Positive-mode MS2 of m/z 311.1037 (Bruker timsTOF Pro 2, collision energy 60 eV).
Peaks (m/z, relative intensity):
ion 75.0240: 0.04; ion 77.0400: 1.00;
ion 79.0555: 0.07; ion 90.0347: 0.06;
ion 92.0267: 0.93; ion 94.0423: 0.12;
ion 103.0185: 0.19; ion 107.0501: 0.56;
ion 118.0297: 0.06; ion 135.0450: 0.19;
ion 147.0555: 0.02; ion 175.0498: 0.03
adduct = [M+H]+
candidate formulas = C12H17F3N2O2S (+0.5 ppm), C10H14N8O2S (+1.2 ppm), C17H14N2O4 (+3.4 ppm), C9H19ClN6O2S (-4.7 ppm), C8H17F3N2O7 (-7.6 ppm); 58 CHNOPSFCl formulas within 10 ppm
formula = C17H14N2O4
fragments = 135.0450 C8H7O2+; 118.0297 C7H4NO+; 107.0501 C7H7O+; 103.0185 C7H3O+; 94.0423 C6H6O+; 92.0267 C6H4O+; 79.0555 C6H7+; 77.0400 C6H5+
diagnostic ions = 135.0450 = methylenedioxybenzyl or methoxybenzoyl, 77.0400 = phenyl
rdbe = 12
groups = amide, imide, methoxy, benzene ring
smiles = COc1cccc(C(=O)Nc2ccc3c(c2)C(=O)N(C)C3=O)c1
